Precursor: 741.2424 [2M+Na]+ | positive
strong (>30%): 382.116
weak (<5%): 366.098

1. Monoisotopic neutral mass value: 359.1270
2. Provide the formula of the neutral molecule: C21H17N3O3
3. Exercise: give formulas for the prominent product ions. 382.116 C21H17N3NaO3+
4. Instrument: Bruker timsTOF Pro 2
5. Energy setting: 40 eV
6. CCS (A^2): 259.6
